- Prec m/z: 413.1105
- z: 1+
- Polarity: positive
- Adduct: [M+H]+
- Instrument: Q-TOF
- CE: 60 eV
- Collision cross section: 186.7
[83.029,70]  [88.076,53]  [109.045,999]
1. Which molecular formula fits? C19H22ClFN2O3S
2. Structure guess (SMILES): O=S(=O)(Cc1ccc(F)cc1)NCC(c1ccccc1Cl)N1CCOCC1
3. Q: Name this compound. N-[2-(2-chlorophenyl)-2-(morpholin-4-yl)ethyl]-1-(4-fluorophenyl)methanesulfonamide
